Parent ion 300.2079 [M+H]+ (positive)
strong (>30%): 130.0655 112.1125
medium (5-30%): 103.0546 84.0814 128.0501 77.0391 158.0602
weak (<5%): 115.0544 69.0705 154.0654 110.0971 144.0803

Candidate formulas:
C15H26FN3O2 (-0.9 ppm), C18H25N3O (+2.9 ppm), C12H27F2N3O3 (-4.8 ppm), C13H25F4N3 (+7.2 ppm), C15H29N3OS (-8.4 ppm); 11 CHNOPSFCl formulas within 10 ppm
Neutral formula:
C18H25N3O
What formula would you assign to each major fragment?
130.0655 C9H8N+, 112.1125 C7H14N+, 84.0814 C5H10N+
Telltale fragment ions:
84.0814 = tetrahydropyridinium (piperidine type), 77.0391 = phenyl
Enter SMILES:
C1CCCCN1CCN(C)Cc1cc(=O)[nH]c2ccccc12
Which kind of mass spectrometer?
Bruker timsTOF Pro 2
Collision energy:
60 eV
CCS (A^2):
169.2
